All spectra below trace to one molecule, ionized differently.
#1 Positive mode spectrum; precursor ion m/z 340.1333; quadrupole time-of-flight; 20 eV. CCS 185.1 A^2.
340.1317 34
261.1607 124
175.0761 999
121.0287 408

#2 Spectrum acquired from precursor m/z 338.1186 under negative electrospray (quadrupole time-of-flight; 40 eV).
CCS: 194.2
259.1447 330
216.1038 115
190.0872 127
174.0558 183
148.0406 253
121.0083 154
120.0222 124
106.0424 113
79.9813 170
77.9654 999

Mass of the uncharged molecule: 339.1260 from 340.1333 as [M+H]+, 339.1259 from 338.1186 as [M-H]-.
- What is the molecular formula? C15H21N3O4S
- Which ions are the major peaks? from the [M-H]- precursor, 259.1447 C15H19N2O2-; 174.0558 C10H8NO2-; 148.0406 C8H6NO2-; 79.9813 H2NO2S-; 77.9654 NO2S-
- SMILES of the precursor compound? NS(=O)(=O)N1CCN(C(=O)c2ccc(OCC3CC3)cc2)CC1
